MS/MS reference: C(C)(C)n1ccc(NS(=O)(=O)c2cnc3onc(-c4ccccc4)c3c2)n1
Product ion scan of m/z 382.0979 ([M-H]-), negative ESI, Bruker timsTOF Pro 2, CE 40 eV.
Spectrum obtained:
moz <- c(89.0133, 168.0455, 171.0298, 195.0565, 198.0417, 241.0971, 259.0176, 274.0733, 275.0804, 338.0353, 340.0495, 382.0963)
ab <- c(6, 27, 4, 100, 12, 4, 34, 6, 5, 17, 5, 4)
annotation <- c("C5HN2-", NA, NA, "C12H7N2O-", NA, NA, "C12H7N2O3S-", NA, NA, "C15H8N5O3S-", "C15H10N5O3S-", "C18H16N5O3S-")
CCS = 199.5
